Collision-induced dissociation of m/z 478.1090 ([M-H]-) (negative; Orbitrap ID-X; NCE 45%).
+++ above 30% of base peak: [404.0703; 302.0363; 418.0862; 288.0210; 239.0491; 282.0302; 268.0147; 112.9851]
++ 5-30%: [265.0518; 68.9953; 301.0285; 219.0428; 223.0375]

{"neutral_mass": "479.1160", "formula": "C24H19ClFN5O3", "smiles": "N#Cc1ccc(Cn2nc(-c3cc(Cl)c(NCC(O)CO)nc3F)c3ccccc3c2=O)cc1", "name": "HBV-IN-4"}
